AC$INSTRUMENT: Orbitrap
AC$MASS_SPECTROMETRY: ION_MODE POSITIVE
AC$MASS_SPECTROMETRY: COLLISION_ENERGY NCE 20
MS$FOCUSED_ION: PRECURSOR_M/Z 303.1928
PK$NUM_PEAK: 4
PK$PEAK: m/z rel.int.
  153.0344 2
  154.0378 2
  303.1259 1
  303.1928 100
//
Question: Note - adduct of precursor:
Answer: [M+H]+
Question: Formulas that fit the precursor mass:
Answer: C15H22N6O (0.0 ppm), C7H24ClFN10 (-0.9 ppm), C10H22F4N6 (+4.4 ppm); 9 CHNOPSFCl formulas within 5 ppm
Question: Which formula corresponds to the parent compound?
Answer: C15H22N6O
Question: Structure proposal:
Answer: n12ncnc1nc(C)cc2N1CCC(C(=O)NC(C)(C)C)C1
